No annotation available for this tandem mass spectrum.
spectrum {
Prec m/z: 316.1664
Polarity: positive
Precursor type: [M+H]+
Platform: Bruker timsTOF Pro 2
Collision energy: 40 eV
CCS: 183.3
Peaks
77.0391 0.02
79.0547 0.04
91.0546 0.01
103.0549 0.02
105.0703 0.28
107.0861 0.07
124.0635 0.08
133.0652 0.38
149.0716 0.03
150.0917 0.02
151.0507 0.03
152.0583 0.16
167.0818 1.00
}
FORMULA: C17H21N3O3
SMILES: [nH]1c(C(C)(C)NC(=O)c2cc(C)cc(C)c2)ncc(OC)c1=O
